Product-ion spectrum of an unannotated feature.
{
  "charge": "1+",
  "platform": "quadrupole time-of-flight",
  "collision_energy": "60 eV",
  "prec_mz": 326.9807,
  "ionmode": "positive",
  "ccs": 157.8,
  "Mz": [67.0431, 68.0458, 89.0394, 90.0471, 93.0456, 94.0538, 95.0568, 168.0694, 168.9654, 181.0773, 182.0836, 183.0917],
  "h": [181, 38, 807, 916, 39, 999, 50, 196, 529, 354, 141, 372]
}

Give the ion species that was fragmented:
[M+H]+
What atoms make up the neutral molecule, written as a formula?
C12H11BrN2O2S
Annotated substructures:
sulfonamide; benzene ring; pyridine; aryl bromide
Report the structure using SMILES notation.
Cc1cccc(S(=O)(=O)Nc2ccccn2)c1Br
